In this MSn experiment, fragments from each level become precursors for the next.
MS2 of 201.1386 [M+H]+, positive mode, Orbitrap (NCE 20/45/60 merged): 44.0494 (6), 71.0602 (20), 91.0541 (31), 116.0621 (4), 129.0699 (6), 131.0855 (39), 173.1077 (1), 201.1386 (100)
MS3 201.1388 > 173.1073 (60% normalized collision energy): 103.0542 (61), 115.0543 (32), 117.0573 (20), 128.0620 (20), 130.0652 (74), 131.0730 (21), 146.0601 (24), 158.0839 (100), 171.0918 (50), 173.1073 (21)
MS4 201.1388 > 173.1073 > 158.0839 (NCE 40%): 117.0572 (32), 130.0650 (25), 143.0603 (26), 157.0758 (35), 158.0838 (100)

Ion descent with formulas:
C13H17N2+ -(C2H4)-> C11H13N2+ -(CH3)-> C10H10N2+
{"formula": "C13H16N2", "class": "Tetralins", "name": "Lopac-T-4264", "smiles": "N1CCN=C1C1CCCc2ccccc21"}
